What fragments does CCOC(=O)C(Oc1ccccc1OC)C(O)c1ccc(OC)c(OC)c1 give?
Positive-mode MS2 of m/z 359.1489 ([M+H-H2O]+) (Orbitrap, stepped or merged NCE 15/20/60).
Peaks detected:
S above 30% of base peak at m/z 149.0594,177.0908,255.0650,270.0888,313.1072.
M 5-30% at m/z 134.0359,221.0808,285.1123.
